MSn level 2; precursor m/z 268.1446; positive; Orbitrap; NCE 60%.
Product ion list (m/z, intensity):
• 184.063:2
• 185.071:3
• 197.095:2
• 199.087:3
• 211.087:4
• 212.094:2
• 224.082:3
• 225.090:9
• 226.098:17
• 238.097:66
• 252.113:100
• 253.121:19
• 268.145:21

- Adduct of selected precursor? [M+H]+
- Write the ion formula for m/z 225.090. C13H11N3O+
- Molecular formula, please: C16H17N3O
- Groups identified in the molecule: phenol; benzene ring; pyridine; imidazole
- SMILES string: c1(O)cccc2c(-c3cncn3C)cc(C(C)C)nc12
